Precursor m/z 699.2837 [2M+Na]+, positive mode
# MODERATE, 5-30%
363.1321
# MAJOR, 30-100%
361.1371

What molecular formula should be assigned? C17H23FN2O2S. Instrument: Bruker timsTOF Pro 2. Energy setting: 20 eV. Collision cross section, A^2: 262.7.
